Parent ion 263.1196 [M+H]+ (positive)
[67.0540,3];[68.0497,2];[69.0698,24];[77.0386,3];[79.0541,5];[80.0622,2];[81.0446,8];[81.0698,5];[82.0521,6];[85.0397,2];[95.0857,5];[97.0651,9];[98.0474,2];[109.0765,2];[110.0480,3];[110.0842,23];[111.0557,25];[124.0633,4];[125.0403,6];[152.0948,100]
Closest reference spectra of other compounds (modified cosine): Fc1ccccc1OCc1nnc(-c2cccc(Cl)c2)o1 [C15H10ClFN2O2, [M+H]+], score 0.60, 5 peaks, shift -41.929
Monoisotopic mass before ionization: 262.1118
Formula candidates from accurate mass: C14H15FN2O2 (+2.2 ppm), C14H18N2OS (-6.3 ppm), C17H14N2O (+6.5 ppm), C8H17F3N2O4 (-6.6 ppm); 17 CHNOPSFCl formulas within 10 ppm
Provide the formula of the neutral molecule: C14H15FN2O2
Any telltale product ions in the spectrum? 77.0386 = phenyl
Propose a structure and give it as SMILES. Fc1ccccc1OCc1nnc(C2CCCC2)o1
Substance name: 2-cyclopentyl-5-[(2-fluorophenoxy)methyl]-1,3,4-oxadiazole
MS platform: Bruker timsTOF Pro 2
CE: 40 eV
CCS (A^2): 160.8
